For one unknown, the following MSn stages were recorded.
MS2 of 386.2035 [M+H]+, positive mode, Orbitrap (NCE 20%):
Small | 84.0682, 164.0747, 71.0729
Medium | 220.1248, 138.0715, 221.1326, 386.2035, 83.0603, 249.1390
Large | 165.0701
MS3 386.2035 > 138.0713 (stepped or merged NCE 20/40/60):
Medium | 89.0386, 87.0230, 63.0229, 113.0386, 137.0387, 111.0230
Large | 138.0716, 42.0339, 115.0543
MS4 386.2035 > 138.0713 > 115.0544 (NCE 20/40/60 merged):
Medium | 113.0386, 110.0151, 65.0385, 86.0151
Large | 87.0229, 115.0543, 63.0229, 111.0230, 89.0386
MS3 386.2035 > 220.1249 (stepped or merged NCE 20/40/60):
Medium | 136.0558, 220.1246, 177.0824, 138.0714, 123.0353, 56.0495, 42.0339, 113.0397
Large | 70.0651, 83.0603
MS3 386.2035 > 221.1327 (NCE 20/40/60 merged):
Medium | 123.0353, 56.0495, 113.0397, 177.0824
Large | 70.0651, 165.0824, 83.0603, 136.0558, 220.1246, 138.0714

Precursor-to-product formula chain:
C25H25FN3+ -(C17H16N2)-> C8H9FN+
C25H25FN3+ -(C13H10)-> C12H15FN3+
C25H25FN3+ -(C8H8FN3)-> C17H17+
Question: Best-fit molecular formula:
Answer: C25H24FN3
Question: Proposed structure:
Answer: CC(=NN1CCN(C2c3ccccc3-c3ccccc32)CC1)c1ccc(F)cc1
